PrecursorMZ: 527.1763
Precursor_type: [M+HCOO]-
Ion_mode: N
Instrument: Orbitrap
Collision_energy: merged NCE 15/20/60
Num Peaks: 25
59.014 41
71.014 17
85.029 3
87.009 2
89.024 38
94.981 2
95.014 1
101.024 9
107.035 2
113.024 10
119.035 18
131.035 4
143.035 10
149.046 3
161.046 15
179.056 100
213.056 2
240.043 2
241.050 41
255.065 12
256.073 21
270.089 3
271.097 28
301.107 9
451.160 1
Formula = C23H30O11
Class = Stilbene glycosides
Smiles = COc1cc(C(CO)C(OC2OC(CO)C(O)C(O)C2O)c2ccc(O)c(OC)c2)ccc1O
